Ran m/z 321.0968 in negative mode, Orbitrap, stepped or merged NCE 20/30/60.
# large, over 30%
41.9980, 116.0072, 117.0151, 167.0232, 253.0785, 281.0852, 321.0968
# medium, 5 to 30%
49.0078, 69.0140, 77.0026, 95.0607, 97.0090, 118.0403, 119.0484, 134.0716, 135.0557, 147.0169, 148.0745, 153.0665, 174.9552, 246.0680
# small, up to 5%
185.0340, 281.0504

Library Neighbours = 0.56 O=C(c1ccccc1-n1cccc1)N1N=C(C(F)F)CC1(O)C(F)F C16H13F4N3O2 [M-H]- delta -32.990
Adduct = [M-H]-
Formula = C12H14F4N4O2
Precursor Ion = C12H13F4N4O2-
Fragments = 281.0852 C12H11F2N4O2-; 167.0232 C5H3F4N2-; 134.0716 C7H8N3-; 95.0607 C5H7N2-; 41.9980 CNO-
Groups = amide, alcohol, pyrazole
Smiles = Cc1cc(C)n(CC(=O)N2N=C(C(F)F)CC2(O)C(F)F)n1
